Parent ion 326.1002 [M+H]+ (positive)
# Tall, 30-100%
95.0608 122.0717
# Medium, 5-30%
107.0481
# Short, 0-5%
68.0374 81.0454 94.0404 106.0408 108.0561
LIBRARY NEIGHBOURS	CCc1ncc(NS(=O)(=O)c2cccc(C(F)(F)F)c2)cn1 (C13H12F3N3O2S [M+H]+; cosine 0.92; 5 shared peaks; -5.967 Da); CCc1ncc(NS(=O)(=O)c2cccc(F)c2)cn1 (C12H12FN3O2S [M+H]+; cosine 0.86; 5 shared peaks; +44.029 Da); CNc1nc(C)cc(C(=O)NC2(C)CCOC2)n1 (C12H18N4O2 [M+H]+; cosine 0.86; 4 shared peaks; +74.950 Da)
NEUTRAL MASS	325.0919
FORMULA	C14H19N3O2S2
RDBE	7
SMILES	C(C)(C)(C)c1ccc(S(=O)(=O)Nc2cnc(CC)nc2)s1
INSTRUMENT	Bruker timsTOF Pro 2
COLLISION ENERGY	60 eV
CCS	182.0
